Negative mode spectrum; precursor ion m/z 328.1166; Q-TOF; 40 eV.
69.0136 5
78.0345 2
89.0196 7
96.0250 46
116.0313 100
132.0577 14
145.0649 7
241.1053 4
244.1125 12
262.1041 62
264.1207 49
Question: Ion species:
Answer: [M-H]-
Question: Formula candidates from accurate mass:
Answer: C16H18F3NO3 (0.0 ppm), C14H20F5NS (+0.7 ppm), C9H18F3N7OS (-2.1 ppm), C11H25ClN3O4P (-9.9 ppm); 48 CHNOPSFCl formulas within 10 ppm
Question: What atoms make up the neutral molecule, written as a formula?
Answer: C16H18F3NO3
Question: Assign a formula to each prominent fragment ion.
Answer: 264.1207 C15H16F2NO-; 262.1041 C15H14F2NO-; 244.1125 C15H15FNO-; 132.0577 C9H8O-; 116.0313 C5H4F2N-
Question: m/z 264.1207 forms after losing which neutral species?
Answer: CHFO2
Question: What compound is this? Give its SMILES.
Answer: C(Cc1ccc2c(c1)CCO2)N1CC(C(=O)O)C(C(F)(F)F)C1
Question: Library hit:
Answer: (3S,4S)-1-[2-(2,3-dihydro-1-benzofuran-5-yl)ethyl]-4-(trifluoromethyl)pyrrolidine-3-carboxylic acid
